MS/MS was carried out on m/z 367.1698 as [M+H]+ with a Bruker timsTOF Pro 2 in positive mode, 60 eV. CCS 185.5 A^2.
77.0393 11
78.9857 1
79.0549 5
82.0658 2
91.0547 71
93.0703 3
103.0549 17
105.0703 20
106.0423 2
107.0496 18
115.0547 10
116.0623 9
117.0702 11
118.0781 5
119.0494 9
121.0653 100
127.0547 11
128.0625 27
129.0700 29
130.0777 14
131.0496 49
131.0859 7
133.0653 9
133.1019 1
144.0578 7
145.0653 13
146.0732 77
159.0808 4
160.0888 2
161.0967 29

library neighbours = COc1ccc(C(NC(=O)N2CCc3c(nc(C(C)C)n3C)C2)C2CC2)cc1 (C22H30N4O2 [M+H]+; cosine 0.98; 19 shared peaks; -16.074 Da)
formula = C18H26N2O4S
fragments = 161.0967 C11H13O+, 146.0732 C10H10O+, 131.0496 C9H7O+, 121.0653 C8H9O+, 91.0547 C7H7+
smiles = COc1ccc(C(NC(=O)N(CCS(C)(=O)=O)C2CC2)C2CC2)cc1
